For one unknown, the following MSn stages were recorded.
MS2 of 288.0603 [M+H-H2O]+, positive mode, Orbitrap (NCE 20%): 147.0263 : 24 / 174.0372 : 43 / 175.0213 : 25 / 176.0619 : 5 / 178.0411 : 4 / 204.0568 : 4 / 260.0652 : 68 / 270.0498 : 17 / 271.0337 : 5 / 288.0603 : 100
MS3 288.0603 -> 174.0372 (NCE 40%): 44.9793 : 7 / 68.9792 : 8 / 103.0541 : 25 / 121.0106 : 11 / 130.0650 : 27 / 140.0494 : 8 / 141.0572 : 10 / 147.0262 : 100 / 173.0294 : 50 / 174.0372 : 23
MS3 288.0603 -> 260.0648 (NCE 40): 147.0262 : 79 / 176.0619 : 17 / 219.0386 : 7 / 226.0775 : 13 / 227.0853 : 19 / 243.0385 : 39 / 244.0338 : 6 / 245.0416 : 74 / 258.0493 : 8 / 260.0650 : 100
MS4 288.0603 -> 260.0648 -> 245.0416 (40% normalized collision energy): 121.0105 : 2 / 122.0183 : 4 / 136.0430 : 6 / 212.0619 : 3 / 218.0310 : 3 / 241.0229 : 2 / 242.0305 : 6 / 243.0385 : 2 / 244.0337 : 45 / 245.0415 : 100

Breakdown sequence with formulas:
C14H11FN3OS+ -(C4H3FN2O)-> C10H8NS+
C14H11FN3OS+ -(CO)-> C13H11FN3S+ -(CH3)-> C12H8FN3S+
Q: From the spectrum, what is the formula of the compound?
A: C14H12FN3O2S
Q: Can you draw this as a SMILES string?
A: OC(CNc1ncc(F)cn1)(c1ccoc1)c1cccs1
Q: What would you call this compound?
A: 2-[(5-fluoropyrimidin-2-yl)amino]-1-(furan-3-yl)-1-(thiophen-2-yl)ethan-1-ol
